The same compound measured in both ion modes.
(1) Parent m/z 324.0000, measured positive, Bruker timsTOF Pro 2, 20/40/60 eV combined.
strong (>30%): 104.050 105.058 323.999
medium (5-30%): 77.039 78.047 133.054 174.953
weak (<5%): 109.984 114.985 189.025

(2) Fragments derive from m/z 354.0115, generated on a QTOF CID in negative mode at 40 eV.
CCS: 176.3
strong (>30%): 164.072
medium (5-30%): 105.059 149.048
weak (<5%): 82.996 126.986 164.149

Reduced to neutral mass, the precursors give 355.0189 from 324.0000 as [M+H-CH3OH]+; 355.0188 from 354.0115 as [M-H]-.
Formula: C14H13NO6S2
Fragments: from the [M+H-CH3OH]+ precursor, 174.953 C5H3O3S2+, 133.054 C8H7NO+, 105.058 C7H7N+, 104.050 C7H6N+, 77.039 C6H5+
Smiles: COC(=O)c1ccc(C)c(NS(=O)(=O)c2cc(C(=O)O)cs2)c1
